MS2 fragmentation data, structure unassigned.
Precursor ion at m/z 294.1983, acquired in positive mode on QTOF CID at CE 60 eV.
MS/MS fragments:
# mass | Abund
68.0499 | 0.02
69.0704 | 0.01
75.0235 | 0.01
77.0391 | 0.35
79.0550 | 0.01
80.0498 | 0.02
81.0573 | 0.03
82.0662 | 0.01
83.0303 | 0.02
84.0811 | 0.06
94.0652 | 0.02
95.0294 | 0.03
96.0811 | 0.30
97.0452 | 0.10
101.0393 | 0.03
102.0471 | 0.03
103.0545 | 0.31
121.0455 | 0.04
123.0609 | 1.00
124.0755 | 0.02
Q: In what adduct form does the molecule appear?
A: [M+H]+
Q: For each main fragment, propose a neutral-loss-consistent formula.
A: 123.0609 C8H8F+; 121.0455 C8H6F+; 103.0545 C8H7+; 97.0452 C6H6F+; 96.0811 C6H10N+; 84.0811 C5H10N+; 77.0391 C6H5+
Q: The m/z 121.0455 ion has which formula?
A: C8H6F+
Q: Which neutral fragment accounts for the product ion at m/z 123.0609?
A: C8H17N3O
Q: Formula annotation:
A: C16H24FN3O
Q: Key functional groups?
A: amide, secondary amine, tertiary amine, benzene ring, piperidine, aryl fluoride
Q: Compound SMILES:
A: CNC(=O)CN1CCC(NCc2ccc(F)c(C)c2)CC1
